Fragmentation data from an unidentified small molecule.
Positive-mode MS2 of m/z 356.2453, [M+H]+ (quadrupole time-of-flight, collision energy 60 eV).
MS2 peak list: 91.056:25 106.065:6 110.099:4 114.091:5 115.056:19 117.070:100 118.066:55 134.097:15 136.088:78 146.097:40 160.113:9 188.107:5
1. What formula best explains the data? C20H29N5O
2. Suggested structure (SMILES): Cc1nnc(CN(C)CC2OCCN(C)C2c2ccccc2)n1C1CC1
